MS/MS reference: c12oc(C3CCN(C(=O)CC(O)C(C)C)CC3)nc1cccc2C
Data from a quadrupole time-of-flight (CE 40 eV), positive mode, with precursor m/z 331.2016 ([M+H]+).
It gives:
mzs: [217.1344, 174.0923, 200.1079, 243.1137, 94.0657, 122.0608, 215.1187, 134.0612]
intensities: [100, 40, 39, 28, 16, 15, 12, 4]
assignment: ["C13H17N2O+", "C11H12NO+", "C13H14NO+", "C14H15N2O2+", "C6H8N+", "C7H8NO+", "C13H15N2O+", "C8H8NO+"]
CCS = 184.0
